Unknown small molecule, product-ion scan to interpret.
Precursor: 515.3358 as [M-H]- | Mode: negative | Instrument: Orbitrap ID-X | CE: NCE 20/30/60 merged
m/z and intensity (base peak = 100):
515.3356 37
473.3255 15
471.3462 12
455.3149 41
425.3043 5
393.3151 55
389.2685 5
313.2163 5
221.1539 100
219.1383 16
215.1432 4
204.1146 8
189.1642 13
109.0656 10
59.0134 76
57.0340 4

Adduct [M-H]- -> M = 515.3358 + 1.0073 = 516.3431 Da
Candidates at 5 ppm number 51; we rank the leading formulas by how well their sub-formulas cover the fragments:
C31H48O6 -3.9 ppm, 100%
C25H49N4O5P -1.9 ppm, 99%
C32H49FO2S -1.3 ppm, 97%
C26H49ClN4O4 -2.2 ppm, 96%
Candidate C31H48O6 preferred (-3.9 ppm, RDBE 8); candidates such as C25H49N4O5P achieve the same coverage only with more heteroatom kinds.
Interpretation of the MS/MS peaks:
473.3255 C29H45O5-, loss of ketene (C2H2O)
455.3149 C29H43O4-, loss of acetic acid (C2H4O2)
393.3151 C28H41O-, loss of C3H6O5
221.1539 C14H21O2-, loss of C17H26O4
219.1383 C14H19O2-, loss of C17H28O4
189.1642 C14H21-, loss of C17H26O6
59.0134 C2H3O2-, loss of C29H44O4; acetate or sugar cross-ring ion
Structural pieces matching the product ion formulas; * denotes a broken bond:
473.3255 *OC1CC2(C)C(CC(O)C3C4(C)CCC(O)C(C)C4CCC32C)C1=C(CCC=C(C)C)C(=O)O
455.3149 *C1CC2(C)C(CC(O)C3C4(C)CCC(O)C(C)C4CCC32C)C1=C(CCC=C(C)C)C(=O)O
221.1539 *C(O)C1C(*)(C)CCC2C(C)C(O)CCC21C
59.0134 *OC(C)=O
The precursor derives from fusidic acid (C31H48O6), SMILES CC(=O)OC1CC2(C)C(CC(O)C3C4(C)CCC(O)C(C)C4CCC32C)C1=C(CCC=C(C)C)C(=O)O.
Q: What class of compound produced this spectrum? Steroids and steroid derivatives / Steroid esters
Biological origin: Escherichia coli
